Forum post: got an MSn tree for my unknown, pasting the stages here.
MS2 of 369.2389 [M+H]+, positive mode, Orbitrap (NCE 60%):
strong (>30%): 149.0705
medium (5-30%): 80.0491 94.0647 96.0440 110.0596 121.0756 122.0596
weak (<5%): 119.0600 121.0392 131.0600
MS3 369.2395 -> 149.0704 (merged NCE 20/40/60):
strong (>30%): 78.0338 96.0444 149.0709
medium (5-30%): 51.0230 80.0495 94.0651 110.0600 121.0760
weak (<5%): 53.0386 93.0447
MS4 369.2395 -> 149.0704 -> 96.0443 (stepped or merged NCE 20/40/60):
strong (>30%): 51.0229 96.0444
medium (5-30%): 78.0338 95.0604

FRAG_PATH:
C20H29N6O+ -(C12H20N4)-> C8H9N2O+ -(C3H3N)-> C5H6NO+
{"formula": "C20H28N6O", "smiles": "Cc1cc(N2CCN(C(=O)c3cccnc3N(C)C)CC2)nc(C(C)C)n1"}
